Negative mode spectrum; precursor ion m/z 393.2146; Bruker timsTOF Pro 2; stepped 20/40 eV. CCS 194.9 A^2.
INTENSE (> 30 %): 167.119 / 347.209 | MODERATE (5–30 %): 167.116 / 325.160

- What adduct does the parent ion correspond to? [M+HCOO]-
- Formula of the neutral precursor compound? C18H28N4O3
- Identify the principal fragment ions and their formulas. 347.209 C18H27N4O3-, 167.119 C9H15N2O-
- Deduced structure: Cc1noc(C)c1C(C)CNC(=O)N1CCCN(C(=O)C2CC2)CC1
- Library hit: 4-cyclopropanecarbonyl-N-[2-(3,5-dimethyl-1,2-oxazol-4-yl)propyl]-1,4-diazepane-1-carboxamide
